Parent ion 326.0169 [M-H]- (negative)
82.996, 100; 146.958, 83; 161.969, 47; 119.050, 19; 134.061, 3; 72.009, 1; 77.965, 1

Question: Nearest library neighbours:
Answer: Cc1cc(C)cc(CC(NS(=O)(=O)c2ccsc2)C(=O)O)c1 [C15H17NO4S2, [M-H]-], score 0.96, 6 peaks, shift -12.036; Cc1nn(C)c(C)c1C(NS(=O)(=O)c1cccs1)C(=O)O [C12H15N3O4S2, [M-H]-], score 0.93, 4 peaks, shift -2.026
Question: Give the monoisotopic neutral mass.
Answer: 327.0235
Question: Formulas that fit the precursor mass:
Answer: C13H11ClFN3O2S (-0.8 ppm), C13H13NO5S2 (+2.0 ppm), C13H8ClF2N3O3 (+6.0 ppm), C11H7F6N3S (-7.1 ppm); 91 CHNOPSFCl formulas within 10 ppm
Question: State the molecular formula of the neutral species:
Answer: C13H13NO5S2
Question: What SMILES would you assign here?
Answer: O=C(O)C(Cc1ccc(O)cc1)NS(=O)(=O)c1ccsc1
Question: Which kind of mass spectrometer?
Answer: Bruker timsTOF Pro 2
Question: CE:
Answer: 40 eV
Question: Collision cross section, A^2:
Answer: 171.5
